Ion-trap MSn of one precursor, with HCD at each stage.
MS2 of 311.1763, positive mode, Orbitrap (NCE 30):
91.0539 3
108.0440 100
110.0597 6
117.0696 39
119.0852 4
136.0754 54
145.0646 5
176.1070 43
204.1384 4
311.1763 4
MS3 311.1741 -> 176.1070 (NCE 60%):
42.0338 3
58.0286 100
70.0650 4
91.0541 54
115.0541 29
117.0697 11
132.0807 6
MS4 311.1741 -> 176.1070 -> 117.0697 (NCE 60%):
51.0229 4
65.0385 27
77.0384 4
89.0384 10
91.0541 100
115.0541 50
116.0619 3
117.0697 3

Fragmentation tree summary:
C19H23N2O2+ -(C8H9NO)-> C11H14NO+ -(C2H5NO)-> C9H9+
Adduct: [M+H]+
Formula: C19H22N2O2
Smiles: CCOc1ncccc1CN(C)C(=O)C1(c2ccccc2)CC1
Name: N-[(2-ETHOXYPYRIDIN-3-YL)METHYL]-N-METHYL-1-PHENYLCYCLOPROPANE-1-CARBOXAMIDE
